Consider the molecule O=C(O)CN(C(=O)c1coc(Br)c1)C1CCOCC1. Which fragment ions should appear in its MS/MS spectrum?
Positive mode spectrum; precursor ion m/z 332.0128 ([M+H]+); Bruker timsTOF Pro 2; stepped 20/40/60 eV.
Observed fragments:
{85.065, 6} / {114.092, 12} / {116.934, 22} / {144.929, 15} / {172.924, 100} / {201.950, 4} / {247.956, 20}
CCS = 163.3
